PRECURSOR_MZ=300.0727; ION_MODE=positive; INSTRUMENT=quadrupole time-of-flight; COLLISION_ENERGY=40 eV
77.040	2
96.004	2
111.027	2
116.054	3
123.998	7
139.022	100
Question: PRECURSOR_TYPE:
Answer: [M+H]+
Question: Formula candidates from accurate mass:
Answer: C6H14F4N3O4P (-1.3 ppm), C13H17NO3S2 (+1.5 ppm), C11H6FN9O (-8.4 ppm); 43 CHNOPSFCl formulas within 10 ppm
Question: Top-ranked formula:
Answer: C13H17NO3S2
Question: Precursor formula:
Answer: C13H18NO3S2+
Question: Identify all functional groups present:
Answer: carboxylic acid; amide; thioether; thiophene
Question: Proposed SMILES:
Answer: C1CSCCC1(NC(=O)c1ccc(CC)s1)C(=O)O
